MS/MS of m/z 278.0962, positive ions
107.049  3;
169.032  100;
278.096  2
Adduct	[M+H]+
Formula	C13H15N3O2S
Precursor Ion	C13H16N3O2S+
Smiles	CS(=O)(=O)c1ccccc1Cn1cc(C2CC2)nn1
Instrument	Orbitrap ID-X
Collision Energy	NCE 30
